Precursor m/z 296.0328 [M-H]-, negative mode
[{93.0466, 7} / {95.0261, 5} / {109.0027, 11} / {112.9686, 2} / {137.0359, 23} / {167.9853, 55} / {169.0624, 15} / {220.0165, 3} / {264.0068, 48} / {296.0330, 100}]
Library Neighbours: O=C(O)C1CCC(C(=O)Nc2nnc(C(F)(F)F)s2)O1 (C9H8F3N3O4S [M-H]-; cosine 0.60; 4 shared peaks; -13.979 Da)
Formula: C9H10F3N3O3S
Precursor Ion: C9H9F3N3O3S-
Fragments: 264.0068 C8H5F3N3O2S-, 167.9853 C3HF3N3S-
Neutral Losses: CH4O (methanol) to 264.0068
Groups: ester, amide, methoxy, trifluoromethyl
Smiles: COC(=O)CCCC(=O)Nc1nnc(C(F)(F)F)s1
Name: methyl 4-{[5-(trifluoromethyl)-1,3,4-thiadiazol-2-yl]carbamoyl}butanoate
Instrument: Bruker timsTOF Pro 2
Collision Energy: 20/40/60 eV combined
Ccs: 160.8
